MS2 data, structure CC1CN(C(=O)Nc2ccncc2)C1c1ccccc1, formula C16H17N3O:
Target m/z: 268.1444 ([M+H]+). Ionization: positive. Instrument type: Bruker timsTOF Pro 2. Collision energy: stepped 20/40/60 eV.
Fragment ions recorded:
268.145 22
150.067 11
121.040 100
95.061 12
91.055 38
Collision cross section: 165.2
